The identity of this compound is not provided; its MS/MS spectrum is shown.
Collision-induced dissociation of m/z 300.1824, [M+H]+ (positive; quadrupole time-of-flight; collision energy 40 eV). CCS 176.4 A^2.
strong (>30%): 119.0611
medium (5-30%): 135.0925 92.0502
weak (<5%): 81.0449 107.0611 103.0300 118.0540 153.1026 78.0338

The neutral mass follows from [M+H]+ as 300.1824 - 1.0073 = 299.1751 Da.
Considering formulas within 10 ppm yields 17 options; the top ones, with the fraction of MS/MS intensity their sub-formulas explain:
C16H21N5O +1.7 ppm, 100%
C13H22FN5O2 -2.1 ppm, 99%
C14H26N3O2P -3.8 ppm, 99%
Result: C16H21N5O (+1.7 ppm, RDBE 9). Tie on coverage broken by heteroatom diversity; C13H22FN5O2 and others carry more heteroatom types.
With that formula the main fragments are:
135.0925 C8H11N2+, loss of C8H11N3O
119.0611 C7H7N2+, loss of C9H15N3O
92.0502 C6H6N+, loss of C10H16N4O
81.0449 C4H5N2+, loss of C12H17N3O
Assign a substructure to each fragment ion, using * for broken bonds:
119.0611 *Cc1cc(C#N)n(C)c1
92.0502 *Cc1cc(*)n(C)c1
81.0449 *C(*)c1ccn[nH]1
It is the C16H21N5O compound drawn as Cn1cc(CNCC2CCCOC2c2ccn[nH]2)cc1C#N.
